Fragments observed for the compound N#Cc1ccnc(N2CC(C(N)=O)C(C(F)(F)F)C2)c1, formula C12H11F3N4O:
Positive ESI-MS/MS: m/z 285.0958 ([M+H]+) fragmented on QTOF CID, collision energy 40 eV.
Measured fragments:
strong (>30%): 250.0594 268.0699 200.0629 103.0298
medium (5-30%): 220.0689 240.0753 132.0567 248.0636 180.0563 228.0574 230.0530 181.0638
CCS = 159.3
